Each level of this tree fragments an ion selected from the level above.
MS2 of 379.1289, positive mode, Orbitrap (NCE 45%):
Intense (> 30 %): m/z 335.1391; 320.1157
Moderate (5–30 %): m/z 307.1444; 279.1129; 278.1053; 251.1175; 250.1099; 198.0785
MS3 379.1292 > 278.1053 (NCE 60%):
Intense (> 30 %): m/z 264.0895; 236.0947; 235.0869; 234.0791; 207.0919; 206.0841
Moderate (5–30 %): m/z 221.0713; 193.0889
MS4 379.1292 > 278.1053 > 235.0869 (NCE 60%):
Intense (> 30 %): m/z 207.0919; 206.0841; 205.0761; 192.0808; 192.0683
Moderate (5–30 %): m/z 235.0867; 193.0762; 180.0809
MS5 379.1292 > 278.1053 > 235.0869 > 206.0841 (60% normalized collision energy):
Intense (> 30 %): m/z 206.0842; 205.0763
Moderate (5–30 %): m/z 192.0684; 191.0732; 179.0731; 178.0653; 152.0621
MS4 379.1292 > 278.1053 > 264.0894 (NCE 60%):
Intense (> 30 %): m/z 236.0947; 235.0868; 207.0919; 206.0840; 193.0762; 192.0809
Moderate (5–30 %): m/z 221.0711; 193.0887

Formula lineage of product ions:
C21H19N2O5+ -(C4H5O3)-> C17H14N2O2+ -(C2H3O)-> C15H11N2O+ -(CHO)-> C14H10N2+
C21H19N2O5+ -(C4H5O3)-> C17H14N2O2+ -(CH2)-> C16H12N2O2+
adduct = [M+H]+
formula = C21H18N2O5
class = Camptothecins
np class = Alkaloids > Tryptophan alkaloids > Pyrroloquinoline alkaloids
smiles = CCC1(O)C(=O)OCc2c1cc1n(c2=O)Cc2cc3c(OC)cccc3nc2-1
name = 9-Methoxycamptothecin
main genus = Nothapodytes
